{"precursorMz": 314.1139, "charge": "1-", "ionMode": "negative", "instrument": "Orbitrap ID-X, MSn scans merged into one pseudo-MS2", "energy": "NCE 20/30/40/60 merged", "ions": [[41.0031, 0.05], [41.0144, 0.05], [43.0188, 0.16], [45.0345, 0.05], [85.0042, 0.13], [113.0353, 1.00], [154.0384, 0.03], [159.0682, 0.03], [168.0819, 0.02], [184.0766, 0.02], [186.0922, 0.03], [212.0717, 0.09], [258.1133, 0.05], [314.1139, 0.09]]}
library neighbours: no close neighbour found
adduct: [M-H]-
formula: C16H17N3O4
fragments: 113.0353 C4H5N2O2-, 85.0042 C2HN2O2-, 43.0188 C2H3O-
smiles: CCOC(=O)C1=NNC2C(=O)N(c3cc(C)ccc3C)C(=O)C12
